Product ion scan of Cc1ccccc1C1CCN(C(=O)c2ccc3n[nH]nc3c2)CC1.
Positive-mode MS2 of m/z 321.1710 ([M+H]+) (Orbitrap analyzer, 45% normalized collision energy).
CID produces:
56.0492: 4 | 67.0539: 5 | 84.0805: 9 | 105.0696: 78 | 117.0697: 23 | 118.0285: 43
119.0489: 5 | 119.0853: 4 | 131.0854: 36 | 144.0933: 13 | 145.1011: 5 | 146.0347: 100
157.1011: 7 | 159.1168: 45 | 174.0915: 5 | 176.1435: 5
